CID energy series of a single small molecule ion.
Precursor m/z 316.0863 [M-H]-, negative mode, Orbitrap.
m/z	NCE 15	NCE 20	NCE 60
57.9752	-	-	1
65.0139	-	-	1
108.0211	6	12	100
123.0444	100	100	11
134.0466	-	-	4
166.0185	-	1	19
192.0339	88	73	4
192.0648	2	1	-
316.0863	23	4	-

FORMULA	C14H15N5O2S
CLASS	Organoheterocyclic compounds > Imidazopyrimidines
SMILES	COc1ccccc1OCCSc1nc2ncnc(N)c2[nH]1
NAME	8-{[2-(2-methoxyphenoxy)ethyl]thio}-9H-purin-6-amine
